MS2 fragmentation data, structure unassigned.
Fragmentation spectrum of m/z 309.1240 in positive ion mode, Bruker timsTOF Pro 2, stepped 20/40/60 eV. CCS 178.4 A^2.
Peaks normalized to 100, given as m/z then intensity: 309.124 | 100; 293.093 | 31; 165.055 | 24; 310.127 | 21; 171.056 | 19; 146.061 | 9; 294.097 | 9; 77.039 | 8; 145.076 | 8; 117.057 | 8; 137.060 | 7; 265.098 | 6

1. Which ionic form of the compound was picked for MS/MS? [M+H]+
2. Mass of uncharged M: 308.1161
3. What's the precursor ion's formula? C18H17N2O3+
4. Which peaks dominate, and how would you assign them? 293.093 C17H13N2O3+; 265.098 C16H13N2O2+; 171.056 C10H7N2O+; 165.055 C9H9O3+; 146.061 C9H8NO+; 145.076 C9H9N2+; 137.060 C8H9O2+; 77.039 C6H5+
5. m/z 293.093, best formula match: C17H13N2O3+
6. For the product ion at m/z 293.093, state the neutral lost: CH4
7. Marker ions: 77.039 = phenyl
8. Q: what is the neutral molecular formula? C18H16N2O3
9. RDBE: 12
10. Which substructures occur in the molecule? amide, methoxy, benzene ring, pyridine
11. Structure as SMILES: COc1ccc(C(=O)Nc2cnc3ccccc3c2)cc1OC
